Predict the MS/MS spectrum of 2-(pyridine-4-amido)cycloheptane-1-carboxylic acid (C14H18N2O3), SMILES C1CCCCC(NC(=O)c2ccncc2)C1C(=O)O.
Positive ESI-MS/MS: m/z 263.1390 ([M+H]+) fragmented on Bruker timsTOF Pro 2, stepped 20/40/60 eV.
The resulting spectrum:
strong: 263.140 [C14H19N2O3+]. medium: 79.042 [C5H5N+] / 80.050 [C5H6N+] / 95.061 [C5H7N2+] / 105.045 [C6H5N2+] / 106.029 [C6H4NO+] / 123.056 [C6H7N2O+] / 149.035.
